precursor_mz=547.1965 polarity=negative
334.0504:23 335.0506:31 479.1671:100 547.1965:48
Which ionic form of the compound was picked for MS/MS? [M+Cl]-. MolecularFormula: C29H31F3N2O3. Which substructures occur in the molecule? amide; methoxy; tertiary amine; benzene ring; trifluoromethyl. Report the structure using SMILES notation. CNC(=O)C(c1ccccc1)N1CCc2cc(OC)c(OC)cc2C1CCc1ccc(C(F)(F)F)cc1. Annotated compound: Almorexant. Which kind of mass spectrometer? Orbitrap ID-X. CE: NCE 15.
